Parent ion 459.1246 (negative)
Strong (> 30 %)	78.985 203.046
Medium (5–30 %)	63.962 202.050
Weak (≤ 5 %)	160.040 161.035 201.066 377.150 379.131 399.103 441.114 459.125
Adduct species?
[M-H]-
Exact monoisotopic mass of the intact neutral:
460.1304
Which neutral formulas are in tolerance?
C18H31F2O5PS2 (0.0 ppm), C22H28Cl2F2N2S (+0.1 ppm), C22H24N2O7S (+3.2 ppm), C12H22F2N8O7S (+4.0 ppm), C21H22F5N2O2P (-4.4 ppm); 167 CHNOPSFCl formulas within 5 ppm
What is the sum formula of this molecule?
C22H24N2O7S
Any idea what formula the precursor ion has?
C22H23N2O7S-
Best-matching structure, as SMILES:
CCOc1cc(C(CS(C)(=O)=O)N2C(=O)c3cccc(NC(C)=O)c3C2=O)ccc1OC
What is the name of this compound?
Apremilast
Instrument:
Orbitrap ID-X
Which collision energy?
NCE 30%
